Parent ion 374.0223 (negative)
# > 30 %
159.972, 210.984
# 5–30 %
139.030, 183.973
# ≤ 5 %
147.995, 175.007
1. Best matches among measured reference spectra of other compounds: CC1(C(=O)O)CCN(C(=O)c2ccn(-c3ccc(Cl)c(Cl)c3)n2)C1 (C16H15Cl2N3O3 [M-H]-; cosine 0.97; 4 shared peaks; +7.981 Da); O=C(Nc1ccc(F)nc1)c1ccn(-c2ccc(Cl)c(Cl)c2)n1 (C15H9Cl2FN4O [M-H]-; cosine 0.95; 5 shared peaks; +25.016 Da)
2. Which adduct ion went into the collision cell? [M-H]-
3. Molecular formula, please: C16H11Cl2N5O2
4. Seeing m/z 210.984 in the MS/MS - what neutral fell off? C7H5N3O2
5. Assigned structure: c1cc(NC(=O)c2ccn(-c3ccc(Cl)c(Cl)c3)n2)nc(C(N)=O)c1
6. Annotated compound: 6-[1-(3,4-dichlorophenyl)-1H-pyrazole-3-amido]pyridine-2-carboxamide
7. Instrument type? Bruker timsTOF Pro 2
8. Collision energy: 40 eV
9. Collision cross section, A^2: 193.6
